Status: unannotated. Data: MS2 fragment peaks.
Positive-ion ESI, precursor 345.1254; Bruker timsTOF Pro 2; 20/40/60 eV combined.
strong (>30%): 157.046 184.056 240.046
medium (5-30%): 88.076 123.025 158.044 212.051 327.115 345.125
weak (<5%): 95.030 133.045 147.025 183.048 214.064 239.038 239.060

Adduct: [M+H]+
Neutral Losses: H2O (water) to 327.115
Formula: C18H17FN2O4
Smiles: c1cc2noc(-c3ccc(F)cc3)c2cc1C(=O)NC(C)(CO)CO
